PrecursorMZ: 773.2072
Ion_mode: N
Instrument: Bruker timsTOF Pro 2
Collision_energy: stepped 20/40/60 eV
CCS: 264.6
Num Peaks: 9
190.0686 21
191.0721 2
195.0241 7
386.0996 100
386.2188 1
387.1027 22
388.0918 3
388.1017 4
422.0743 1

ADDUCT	[2M-H]-
FORMULA	C16H19F2N3O4S
FRAGMENTS	190.0686 C8H10F2NO2-
SMILES	s1c(C(=O)NCC2(O)CCC(F)(F)CC2)cc2c(=O)n(C)c(=O)n(C)c12
